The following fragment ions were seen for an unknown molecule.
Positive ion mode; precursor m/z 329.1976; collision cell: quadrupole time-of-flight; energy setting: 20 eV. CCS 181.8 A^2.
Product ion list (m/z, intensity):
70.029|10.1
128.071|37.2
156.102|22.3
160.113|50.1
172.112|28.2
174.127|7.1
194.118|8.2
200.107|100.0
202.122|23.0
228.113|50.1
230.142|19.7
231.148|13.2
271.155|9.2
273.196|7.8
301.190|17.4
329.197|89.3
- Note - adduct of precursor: [M+H]+
- What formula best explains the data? C18H24N4O2
- Identify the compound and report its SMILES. Cc1ccc(-n2nnc(C(=O)N3CCOC(C)C3)c2C(C)C)cc1
